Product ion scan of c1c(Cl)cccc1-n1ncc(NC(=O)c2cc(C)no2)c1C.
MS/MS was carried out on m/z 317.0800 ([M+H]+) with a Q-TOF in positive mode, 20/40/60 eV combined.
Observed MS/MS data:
- 82.0294; 21 (C4H4NO+)
- 110.0242; 7 (C5H4NO2+)
- 111.0001; 17 (C6H4Cl+)
- 144.0686; 4
- 152.0265; 26
- 155.0608; 5 (C10H7N2+)
- 156.0675; 9 (C10H8N2+)
- 164.0263; 12
- 170.0758; 4
- 179.0377; 5 (C9H8ClN2+)
- 191.0368; 8 (C10H8ClN2+)
- 199.0744; 6
- 206.0492; 5 (C10H9ClN3+)
- 207.0559; 6
- 234.0433; 20 (C11H9ClN3O+)
- 317.0804; 100 (C15H14ClN4O2+)
